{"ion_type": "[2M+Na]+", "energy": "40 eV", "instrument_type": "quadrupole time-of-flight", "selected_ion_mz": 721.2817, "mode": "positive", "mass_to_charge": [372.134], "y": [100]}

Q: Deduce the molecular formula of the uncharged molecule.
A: C17H23N3O3S
Q: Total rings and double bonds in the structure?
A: 8
